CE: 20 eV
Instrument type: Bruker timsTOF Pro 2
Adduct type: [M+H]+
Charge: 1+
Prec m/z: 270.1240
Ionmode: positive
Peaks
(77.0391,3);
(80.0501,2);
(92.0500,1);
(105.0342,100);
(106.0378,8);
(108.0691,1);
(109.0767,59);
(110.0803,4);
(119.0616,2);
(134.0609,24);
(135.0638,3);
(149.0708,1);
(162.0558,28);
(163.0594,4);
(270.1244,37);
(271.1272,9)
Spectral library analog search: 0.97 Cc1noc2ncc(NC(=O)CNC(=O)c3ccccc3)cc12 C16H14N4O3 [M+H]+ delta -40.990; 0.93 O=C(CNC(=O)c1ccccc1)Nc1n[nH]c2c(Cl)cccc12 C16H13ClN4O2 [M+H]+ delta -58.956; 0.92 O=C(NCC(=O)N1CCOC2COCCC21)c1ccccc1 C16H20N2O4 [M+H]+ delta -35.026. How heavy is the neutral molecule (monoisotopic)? 269.1164. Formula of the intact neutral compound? C15H15N3O2. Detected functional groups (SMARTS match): amide; benzene ring; pyridine. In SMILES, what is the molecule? c1ccccc1C(=O)NCC(=O)NCc1ccncc1.
